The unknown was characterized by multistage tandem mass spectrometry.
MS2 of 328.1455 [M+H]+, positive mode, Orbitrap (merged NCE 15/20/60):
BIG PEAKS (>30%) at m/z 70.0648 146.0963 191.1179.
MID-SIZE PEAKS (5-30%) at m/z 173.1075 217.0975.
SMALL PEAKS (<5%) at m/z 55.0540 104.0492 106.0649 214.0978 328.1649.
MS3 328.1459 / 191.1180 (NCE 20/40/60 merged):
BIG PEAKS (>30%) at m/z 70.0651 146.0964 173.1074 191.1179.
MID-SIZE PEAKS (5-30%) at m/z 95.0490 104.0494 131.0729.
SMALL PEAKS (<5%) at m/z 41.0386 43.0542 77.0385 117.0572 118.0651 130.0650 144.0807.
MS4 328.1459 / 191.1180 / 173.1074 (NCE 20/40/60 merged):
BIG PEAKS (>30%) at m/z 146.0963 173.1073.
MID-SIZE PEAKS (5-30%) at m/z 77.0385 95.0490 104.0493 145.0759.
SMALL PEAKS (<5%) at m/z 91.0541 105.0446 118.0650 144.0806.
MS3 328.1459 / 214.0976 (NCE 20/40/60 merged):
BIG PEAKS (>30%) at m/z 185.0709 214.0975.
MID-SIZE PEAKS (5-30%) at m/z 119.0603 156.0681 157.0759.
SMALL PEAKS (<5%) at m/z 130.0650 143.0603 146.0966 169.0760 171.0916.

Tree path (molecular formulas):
C18H19FN3O2+, minus C7H4FNO gives C11H15N2O+, minus H2O gives C11H13N2+
C18H19FN3O2+, minus C6H7FO gives C12H12N3O+
Question: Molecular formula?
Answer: C18H18FN3O2
Question: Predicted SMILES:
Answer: O=C(Nc1cccc(F)c1)NC1CCCN(c2ccccc2)C1=O
